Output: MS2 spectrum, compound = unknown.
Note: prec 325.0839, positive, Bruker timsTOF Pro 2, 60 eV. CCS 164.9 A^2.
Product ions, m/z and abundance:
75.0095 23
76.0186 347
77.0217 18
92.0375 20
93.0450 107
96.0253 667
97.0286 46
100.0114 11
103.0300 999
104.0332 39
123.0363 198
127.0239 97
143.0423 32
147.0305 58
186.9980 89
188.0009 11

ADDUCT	[M+H]+
FORMULA	C12H15F3N2O3S
GROUPS	sulfonamide, pyridine, trifluoromethyl
SMILES	CC1(NS(=O)(=O)c2cccnc2C(F)(F)F)CCOCC1
